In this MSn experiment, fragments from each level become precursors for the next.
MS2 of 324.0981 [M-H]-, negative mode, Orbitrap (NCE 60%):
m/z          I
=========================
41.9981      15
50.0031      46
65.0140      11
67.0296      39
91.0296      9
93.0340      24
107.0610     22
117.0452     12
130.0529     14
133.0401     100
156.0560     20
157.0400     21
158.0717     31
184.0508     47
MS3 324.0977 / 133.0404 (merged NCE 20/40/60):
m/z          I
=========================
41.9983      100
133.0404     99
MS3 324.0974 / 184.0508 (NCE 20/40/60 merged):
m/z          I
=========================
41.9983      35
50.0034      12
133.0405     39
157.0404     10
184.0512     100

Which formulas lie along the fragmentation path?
C17H14N3O4-, minus C7H8O3 gives C10H6N3O-
Formula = C17H15N3O4
Smiles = Cc1ccc(CC(=O)Nc2cccc(-n3ccc(C(=O)O)n3)c2)o1
